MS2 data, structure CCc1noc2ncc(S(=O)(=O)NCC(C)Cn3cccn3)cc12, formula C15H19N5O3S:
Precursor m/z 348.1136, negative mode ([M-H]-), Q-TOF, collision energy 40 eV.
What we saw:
mass/charge: 118.0172,134.0117,146.0356,147.0570,181.9792,209.9979,211.0194,245.1050
Int.: 49,3,4,4,88,100,4,5
ann: -,-,-,C8H7N2O-,-,C7H4N3O3S-,C8H7N2O3S-,-
